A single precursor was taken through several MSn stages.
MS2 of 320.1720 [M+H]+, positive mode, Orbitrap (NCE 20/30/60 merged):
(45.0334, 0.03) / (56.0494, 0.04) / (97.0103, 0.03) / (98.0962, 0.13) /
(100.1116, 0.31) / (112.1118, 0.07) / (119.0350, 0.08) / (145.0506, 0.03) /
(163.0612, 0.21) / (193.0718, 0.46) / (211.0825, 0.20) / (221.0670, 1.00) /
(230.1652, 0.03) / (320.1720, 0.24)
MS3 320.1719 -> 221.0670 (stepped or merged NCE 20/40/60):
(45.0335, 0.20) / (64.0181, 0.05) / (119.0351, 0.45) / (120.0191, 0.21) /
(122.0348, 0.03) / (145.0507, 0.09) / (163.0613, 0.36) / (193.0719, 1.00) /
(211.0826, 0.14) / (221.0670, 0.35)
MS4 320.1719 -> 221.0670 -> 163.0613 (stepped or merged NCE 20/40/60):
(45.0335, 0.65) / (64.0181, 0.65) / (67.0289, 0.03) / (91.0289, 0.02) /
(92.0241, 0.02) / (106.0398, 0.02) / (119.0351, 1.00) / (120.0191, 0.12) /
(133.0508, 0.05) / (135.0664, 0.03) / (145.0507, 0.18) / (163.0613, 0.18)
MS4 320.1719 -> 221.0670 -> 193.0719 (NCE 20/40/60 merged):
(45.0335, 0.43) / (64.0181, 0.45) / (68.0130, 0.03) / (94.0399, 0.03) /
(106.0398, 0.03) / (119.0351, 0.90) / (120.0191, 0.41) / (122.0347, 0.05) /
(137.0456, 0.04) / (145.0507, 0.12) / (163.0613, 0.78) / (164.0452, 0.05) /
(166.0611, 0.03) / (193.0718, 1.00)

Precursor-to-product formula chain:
C15H22N5O3+ -(C6H13N)-> C9H9N4O3+ -(C2H2O2)-> C7H7N4O+
C15H22N5O3+ -(C6H13N)-> C9H9N4O3+ -(CO)-> C8H9N4O2+
Formula	C15H21N5O3
Smiles	CC1CCN(C(=O)Cn2cnc3c(cnn3CCO)c2=O)CC1
